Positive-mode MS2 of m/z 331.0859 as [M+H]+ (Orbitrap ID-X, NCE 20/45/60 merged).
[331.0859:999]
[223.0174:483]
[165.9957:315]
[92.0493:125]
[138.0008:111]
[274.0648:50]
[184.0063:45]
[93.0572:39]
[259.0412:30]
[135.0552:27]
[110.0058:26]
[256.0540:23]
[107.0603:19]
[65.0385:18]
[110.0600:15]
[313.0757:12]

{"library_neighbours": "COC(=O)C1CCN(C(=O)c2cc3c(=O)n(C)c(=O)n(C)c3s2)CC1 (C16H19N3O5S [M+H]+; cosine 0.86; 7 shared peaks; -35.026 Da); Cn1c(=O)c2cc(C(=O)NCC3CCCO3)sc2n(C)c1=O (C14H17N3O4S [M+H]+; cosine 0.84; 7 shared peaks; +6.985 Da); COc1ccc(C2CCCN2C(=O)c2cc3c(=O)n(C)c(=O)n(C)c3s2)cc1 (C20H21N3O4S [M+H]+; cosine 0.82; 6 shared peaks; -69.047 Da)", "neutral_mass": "330.0787", "candidate_formulas": "C15H14N4O3S (-0.1 ppm), C13H8F2N8O (-0.9 ppm), C9H15N8O2PS (+3.0 ppm); 39 CHNOPSFCl formulas within 5 ppm", "formula": "C15H14N4O3S", "fragments": "223.0174 C9H7N2O3S+; 165.9957 C7H4NO2S+; 92.0493 C6H6N+", "smiles": "c1ccc(CNC(=O)c2cc3c(=O)n(C)c(=O)n(C)c3s2)cn1"}
